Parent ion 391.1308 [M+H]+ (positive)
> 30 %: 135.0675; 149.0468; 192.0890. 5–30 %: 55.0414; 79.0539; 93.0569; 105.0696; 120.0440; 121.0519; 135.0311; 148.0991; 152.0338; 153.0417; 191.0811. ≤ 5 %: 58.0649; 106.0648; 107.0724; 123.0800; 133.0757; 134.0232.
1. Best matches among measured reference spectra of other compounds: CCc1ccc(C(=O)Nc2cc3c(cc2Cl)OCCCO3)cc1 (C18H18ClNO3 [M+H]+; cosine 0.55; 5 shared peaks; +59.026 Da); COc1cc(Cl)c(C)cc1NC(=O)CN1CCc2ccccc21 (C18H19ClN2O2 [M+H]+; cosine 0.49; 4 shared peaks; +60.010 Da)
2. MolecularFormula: C19H22N2O5S
3. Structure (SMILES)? COc1cc(C)c(C)cc1S(=O)(=O)Nc1ccc2c(c1)C(=O)N(C)CCO2
4. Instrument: Orbitrap ID-X
5. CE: 60% (normalized)
